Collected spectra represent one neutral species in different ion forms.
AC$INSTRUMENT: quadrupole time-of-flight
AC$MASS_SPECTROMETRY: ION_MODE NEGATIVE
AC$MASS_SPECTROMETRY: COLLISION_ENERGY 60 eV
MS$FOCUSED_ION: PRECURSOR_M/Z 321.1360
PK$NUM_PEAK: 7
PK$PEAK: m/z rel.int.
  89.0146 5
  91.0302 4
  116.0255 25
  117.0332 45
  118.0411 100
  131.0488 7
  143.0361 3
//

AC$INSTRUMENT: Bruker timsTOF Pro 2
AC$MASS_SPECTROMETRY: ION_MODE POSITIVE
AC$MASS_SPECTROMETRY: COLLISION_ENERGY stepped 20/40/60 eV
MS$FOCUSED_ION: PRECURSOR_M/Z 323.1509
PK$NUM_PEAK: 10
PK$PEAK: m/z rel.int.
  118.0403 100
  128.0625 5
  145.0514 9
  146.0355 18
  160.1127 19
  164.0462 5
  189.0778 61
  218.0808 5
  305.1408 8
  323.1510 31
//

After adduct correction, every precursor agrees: 322.1433 from 321.1360 as [M-H]-, 322.1436 from 323.1509 as [M+H]+.
Write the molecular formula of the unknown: C18H18N4O2. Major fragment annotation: from the [M-H]- precursor, 143.0361 C7H3N4-, 131.0488 C9H7O-, 118.0411 C6H4N3-, 117.0332 C8H5O-, 116.0255 C6H2N3-. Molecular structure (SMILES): c1cc(C(=O)N2CCOC(c3ccccc3C)C2)nc2[nH]cnc12.
